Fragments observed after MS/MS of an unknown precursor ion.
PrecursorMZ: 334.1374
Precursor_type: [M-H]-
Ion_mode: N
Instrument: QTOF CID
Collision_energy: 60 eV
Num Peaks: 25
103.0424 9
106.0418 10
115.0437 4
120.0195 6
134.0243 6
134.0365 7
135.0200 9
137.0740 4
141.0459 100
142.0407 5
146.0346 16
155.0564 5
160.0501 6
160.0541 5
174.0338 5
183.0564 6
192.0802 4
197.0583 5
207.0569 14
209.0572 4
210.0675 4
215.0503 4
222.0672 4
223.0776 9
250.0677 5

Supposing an [M-H]- ion, M works out to 334.1374 + 1.0073 = 335.1447 Da.
Mass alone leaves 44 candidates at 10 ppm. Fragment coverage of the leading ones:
C17H19F2N3O2 +0.4 ppm, 93%
C20H18FN3O +3.8 ppm, 88%
C13H15F2N9 +8.4 ppm, 88%
Since C17H19F2N3O2 explains more fragment intensity than any rival, it was chosen (+0.4 ppm, RDBE 9).
Fragment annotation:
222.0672 C13H8N3O-, loss of C4H10F2O
210.0675 C12H8N3O-, loss of C5H10F2O
207.0569 C13H7N2O-, loss of C4H11F2NO
183.0564 C11H7N2O-, loss of C6H11F2NO
141.0459 C9H5N2-, loss of C8H13F2NO2
Compound: n1(-c2ccccc2)ncc(NC(=O)C2CCC(CC)O2)c1C(F)F; Formula: C17H19F2N3O2
